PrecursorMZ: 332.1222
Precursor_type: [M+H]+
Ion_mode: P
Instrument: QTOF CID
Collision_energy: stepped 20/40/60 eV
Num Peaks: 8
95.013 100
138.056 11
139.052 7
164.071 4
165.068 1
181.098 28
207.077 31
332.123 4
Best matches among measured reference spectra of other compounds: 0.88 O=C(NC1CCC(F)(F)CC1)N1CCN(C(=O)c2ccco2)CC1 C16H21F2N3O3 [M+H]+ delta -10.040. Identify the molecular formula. C14H16F3N3O3. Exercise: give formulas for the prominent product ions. 207.077 C10H11N2O3+, 164.071 C9H10NO2+, 95.013 C5H3O2+. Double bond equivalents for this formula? 7. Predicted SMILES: O=C(NC1(C(F)(F)F)CC1)N1CCN(C(=O)c2ccco2)CC1.
